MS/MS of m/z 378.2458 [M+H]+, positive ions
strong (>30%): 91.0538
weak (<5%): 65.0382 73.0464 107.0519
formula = C21H35NO3Si
fragments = 91.0538 C7H7+
smiles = CC1(C)OC2CN(Cc3ccccc3)C(CO[Si](C)(C)C(C)(C)C)C2O1
instrument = Orbitrap ID-X
collision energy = NCE 60%
